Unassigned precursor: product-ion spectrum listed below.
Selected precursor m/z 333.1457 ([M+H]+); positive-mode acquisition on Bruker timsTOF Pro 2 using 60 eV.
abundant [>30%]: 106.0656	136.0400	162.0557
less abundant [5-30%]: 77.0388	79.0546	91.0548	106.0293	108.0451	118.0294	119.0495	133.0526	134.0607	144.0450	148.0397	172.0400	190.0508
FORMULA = C17H20N2O5
NAME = 3-methyl-1-(2-methyl-3-oxo-3,4-dihydro-2H-1,4-benzoxazine-8-carbonyl)piperidine-3-carboxylic acid
SMILES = CC1Oc2c(cccc2C(=O)N2CCCC(C)(C(=O)O)C2)NC1=O
